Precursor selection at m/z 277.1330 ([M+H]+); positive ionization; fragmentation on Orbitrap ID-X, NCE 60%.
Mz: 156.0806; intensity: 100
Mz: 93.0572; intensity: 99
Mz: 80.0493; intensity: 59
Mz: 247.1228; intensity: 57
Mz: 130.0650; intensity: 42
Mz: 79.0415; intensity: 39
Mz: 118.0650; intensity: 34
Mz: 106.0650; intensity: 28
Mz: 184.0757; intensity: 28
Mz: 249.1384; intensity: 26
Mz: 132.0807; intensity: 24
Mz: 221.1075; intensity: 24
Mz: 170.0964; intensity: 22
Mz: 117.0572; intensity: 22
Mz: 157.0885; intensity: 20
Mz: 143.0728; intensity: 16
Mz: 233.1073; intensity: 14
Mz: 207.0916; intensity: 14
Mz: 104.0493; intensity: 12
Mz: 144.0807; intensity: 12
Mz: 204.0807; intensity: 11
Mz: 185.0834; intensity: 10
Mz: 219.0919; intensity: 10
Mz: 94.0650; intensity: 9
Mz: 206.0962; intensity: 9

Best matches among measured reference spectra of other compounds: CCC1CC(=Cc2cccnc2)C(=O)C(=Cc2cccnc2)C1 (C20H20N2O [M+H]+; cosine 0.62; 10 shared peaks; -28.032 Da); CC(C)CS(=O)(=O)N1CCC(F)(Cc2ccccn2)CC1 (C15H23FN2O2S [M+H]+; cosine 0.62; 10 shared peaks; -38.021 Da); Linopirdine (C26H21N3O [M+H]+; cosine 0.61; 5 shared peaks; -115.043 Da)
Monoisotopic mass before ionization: 276.1263
Which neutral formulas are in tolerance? C10H20N4O3S (+0.4 ppm), C10H17F5N2O (-1.4 ppm), C18H16N2O (-2.0 ppm); 9 CHNOPSFCl formulas within 5 ppm
Which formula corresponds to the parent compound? C18H16N2O
Main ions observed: 247.1228 C17H15N2+, 156.0806 C11H10N+, 80.0493 C5H6N+
What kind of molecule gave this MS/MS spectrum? Organoheterocyclic compounds > Pyridines and derivatives
Give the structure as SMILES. c1cc(C=C2CCCC(=Cc3ccncc3)C2=O)ccn1
Proper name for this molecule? SC66
